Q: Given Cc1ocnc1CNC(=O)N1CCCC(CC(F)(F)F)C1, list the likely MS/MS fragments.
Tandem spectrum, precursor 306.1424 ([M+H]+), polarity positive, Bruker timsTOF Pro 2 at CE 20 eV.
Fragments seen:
MZ	96.0450	139.0510	151.0738	168.1004	174.0731	194.0796	211.1061	263.1366	306.1431
Relative	0.50	0.48	0.04	1.00	0.04	0.52	0.91	0.05	0.57
assignment	-	C6H7N2O2+	C7H10F3+	C7H13F3N+	-	C8H11F3NO+	C8H14F3N2O+	-	C13H19F3N3O2+
